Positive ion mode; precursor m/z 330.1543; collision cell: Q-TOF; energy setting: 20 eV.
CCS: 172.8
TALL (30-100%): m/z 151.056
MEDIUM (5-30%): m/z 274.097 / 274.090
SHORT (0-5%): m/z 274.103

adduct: [M+H]+
formula: C16H24FNO3S
smiles: Cc1cc(C(=O)N(CCS(C)(=O)=O)C(C)(C)C)cc(C)c1F
